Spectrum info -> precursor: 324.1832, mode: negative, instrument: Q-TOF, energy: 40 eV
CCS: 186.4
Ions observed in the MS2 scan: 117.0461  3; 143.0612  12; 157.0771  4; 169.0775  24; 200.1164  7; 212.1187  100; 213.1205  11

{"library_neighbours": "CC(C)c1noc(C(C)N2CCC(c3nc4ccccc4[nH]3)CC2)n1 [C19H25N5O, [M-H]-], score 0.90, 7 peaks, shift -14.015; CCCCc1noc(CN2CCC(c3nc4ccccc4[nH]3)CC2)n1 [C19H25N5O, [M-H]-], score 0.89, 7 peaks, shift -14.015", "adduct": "[M-H]-", "candidate_formulas": "C10H25ClFN9 (-0.2 ppm), C18H23N5O (+0.7 ppm), C10H27N7O3S (+2.7 ppm), C12H28ClN5O3 (+7.4 ppm), C13H29FN3O3P (-7.9 ppm); 21 CHNOPSFCl formulas within 10 ppm", "formula": "C18H23N5O", "smiles": "CCCc1noc(CN2CCC(c3nc4ccccc4[nH]3)CC2)n1", "name": "2-{1-[(3-propyl-1,2,4-oxadiazol-5-yl)methyl]piperidin-4-yl}-1H-1,3-benzodiazole"}
